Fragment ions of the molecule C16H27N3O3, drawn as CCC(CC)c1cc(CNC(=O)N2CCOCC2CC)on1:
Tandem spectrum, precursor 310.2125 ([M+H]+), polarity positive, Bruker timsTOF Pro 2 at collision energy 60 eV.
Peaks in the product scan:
70.029:100[C3H4NO+] 72.045:17[C3H6NO+] 74.060:2[C3H8NO+] 80.051:3[C5H6N+] 82.029:22[C4H4NO+] 82.066:2[C5H8N+] 88.040:31[C3H6NO2+] 91.054:2 94.065:18[C6H8N+] 95.072:11[C6H9N+] 96.044:6[C5H6NO+] 96.082:4[C6H10N+] 98.096:3[C6H12N+] 100.039:4[C4H6NO2+] 109.053:2[C6H7NO+] 116.108:23[C6H14NO+] 124.113:3[C8H14N+] 125.034:4[C5H5N2O2+]
